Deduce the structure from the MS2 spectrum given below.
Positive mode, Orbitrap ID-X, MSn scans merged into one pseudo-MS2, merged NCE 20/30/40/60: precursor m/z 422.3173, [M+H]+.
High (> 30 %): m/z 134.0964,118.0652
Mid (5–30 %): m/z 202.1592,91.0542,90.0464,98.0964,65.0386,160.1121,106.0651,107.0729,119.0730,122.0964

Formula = C27H39N3O
Name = Nevanimibe
Smiles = CC(C)c1cccc(C(C)C)c1NC(=O)NCC1(c2ccc(N(C)C)cc2)CCCC1
